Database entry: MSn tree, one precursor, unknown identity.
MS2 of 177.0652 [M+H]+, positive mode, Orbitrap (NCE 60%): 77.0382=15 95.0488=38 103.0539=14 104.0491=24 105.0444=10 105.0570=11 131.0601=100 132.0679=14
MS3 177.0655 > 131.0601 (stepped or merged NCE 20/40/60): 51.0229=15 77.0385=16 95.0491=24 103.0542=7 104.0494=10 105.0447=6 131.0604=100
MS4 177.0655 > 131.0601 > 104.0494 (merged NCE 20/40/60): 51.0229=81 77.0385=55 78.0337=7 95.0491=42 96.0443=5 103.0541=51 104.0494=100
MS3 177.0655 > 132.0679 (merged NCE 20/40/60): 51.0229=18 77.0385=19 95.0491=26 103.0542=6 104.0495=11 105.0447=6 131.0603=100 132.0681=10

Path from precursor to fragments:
C9H9N2O2+ -(CH2O2)-> C8H7N2+ -(CHN)-> C7H6N+
C9H9N2O2+ -(CHO2)-> C8H8N2+
1. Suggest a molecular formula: C9H8N2O2
2. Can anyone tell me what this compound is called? 2-(1H-indazol-6-yl)acetic acid
3. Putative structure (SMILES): C(=O)(O)Cc1ccc2cn[nH]c2c1
